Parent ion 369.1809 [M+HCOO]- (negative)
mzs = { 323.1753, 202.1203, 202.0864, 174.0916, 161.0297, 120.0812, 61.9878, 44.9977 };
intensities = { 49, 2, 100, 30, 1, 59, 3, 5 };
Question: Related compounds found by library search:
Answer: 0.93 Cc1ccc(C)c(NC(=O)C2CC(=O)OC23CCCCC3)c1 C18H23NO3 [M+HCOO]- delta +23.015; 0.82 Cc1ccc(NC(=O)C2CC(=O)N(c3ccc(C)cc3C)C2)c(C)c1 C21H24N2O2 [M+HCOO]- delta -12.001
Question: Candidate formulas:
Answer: C12H28N4O4S (-1.3 ppm), C20H24N2O2 (-3.3 ppm), C12H26ClFN6O (-4.2 ppm); 14 CHNOPSFCl formulas within 5 ppm
Question: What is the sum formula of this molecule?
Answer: C20H24N2O2
Question: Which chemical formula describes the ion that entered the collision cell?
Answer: C21H25N2O4-
Question: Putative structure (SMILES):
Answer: Cc1cc(C)cc(NC(=O)CCC(=O)Nc2cc(C)cc(C)c2)c1
Question: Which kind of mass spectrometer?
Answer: Orbitrap ID-X
Question: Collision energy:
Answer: stepped or merged NCE 15/20/60
